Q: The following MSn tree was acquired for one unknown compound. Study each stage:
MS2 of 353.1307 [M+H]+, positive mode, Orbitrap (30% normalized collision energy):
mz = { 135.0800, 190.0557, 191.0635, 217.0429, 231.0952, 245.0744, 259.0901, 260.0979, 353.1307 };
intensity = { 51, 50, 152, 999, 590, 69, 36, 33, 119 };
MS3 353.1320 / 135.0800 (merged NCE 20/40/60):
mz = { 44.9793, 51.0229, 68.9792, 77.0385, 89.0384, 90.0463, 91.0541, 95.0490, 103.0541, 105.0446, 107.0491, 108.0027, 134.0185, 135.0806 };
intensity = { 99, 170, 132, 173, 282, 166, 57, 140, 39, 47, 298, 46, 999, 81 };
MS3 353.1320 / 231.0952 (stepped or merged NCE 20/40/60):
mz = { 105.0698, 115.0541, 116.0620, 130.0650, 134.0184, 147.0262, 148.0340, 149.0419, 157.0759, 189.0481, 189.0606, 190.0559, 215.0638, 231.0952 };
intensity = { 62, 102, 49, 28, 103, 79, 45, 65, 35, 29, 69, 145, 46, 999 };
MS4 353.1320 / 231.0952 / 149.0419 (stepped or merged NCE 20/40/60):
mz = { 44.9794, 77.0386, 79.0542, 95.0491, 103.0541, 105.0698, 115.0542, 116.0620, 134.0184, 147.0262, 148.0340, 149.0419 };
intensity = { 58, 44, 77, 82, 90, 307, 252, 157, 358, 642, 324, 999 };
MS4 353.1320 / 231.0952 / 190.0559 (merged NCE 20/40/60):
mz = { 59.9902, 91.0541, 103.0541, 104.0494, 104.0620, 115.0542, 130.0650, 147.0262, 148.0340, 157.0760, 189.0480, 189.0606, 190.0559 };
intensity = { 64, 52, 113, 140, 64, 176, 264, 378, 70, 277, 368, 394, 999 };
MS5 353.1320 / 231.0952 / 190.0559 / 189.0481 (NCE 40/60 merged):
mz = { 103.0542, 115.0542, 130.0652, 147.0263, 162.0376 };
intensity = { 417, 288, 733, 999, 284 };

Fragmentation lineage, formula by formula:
C20H21N2O2S+, minus C11H10N2OS gives C9H11O+
C20H21N2O2S+, minus C7H6O2 gives C13H15N2S+, minus C3H5 gives C10H10N2S+, minus H gives C10H9N2S+
FORMULA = C20H20N2O2S
SMILES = CCC(Oc1ccccc1)C(=O)Nc1nc(-c2ccccc2)c(C)s1
